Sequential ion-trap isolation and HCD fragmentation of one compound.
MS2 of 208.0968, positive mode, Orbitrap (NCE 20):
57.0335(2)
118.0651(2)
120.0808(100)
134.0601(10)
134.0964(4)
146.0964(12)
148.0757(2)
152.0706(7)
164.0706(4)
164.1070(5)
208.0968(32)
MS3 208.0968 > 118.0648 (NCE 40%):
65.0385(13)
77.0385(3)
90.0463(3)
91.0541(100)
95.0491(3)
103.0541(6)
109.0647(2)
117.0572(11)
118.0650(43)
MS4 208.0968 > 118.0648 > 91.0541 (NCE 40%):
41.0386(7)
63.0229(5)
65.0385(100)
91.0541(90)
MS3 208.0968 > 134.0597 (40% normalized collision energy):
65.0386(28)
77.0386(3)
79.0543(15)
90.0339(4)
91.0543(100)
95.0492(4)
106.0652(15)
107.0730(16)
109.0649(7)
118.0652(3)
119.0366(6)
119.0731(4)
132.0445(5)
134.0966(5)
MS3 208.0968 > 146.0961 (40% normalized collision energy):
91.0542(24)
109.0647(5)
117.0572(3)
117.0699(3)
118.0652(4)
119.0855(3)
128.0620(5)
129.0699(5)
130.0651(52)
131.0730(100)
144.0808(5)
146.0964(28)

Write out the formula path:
C11H14NO3+ -(C3H6O3)-> C8H8N+ -(CHN)-> C7H7+
C11H14NO3+ -(C3H6O2)-> C8H8NO+
C11H14NO3+ -(CH2O3)-> C10H12N+
{"adduct": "[M+H]+", "formula": "C11H13NO3", "name": "Toloxatone", "smiles": "Cc1cccc(N2CC(CO)OC2=O)c1"}
